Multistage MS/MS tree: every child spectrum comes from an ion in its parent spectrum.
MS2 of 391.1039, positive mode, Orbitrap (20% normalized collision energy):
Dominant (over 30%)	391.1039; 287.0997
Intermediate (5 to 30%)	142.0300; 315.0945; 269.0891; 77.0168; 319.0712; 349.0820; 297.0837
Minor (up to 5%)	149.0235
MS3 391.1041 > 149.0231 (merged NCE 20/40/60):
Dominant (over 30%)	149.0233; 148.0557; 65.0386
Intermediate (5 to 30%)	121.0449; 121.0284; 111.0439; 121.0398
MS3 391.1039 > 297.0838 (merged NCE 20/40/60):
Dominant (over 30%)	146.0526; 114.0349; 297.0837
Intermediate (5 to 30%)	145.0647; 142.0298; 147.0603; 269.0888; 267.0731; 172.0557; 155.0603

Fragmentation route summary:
C18H17F2N4O2S+ -(CH6N2OS)-> C17H11F2N2O+
adduct	[M+H]+
formula	C18H16F2N4O2S
class	Benzenoids > Benzene and substituted derivatives > Anilides
smiles	NC1=NC2(c3cc(NC(=O)c4ccc(F)cn4)ccc3F)COCC2CS1
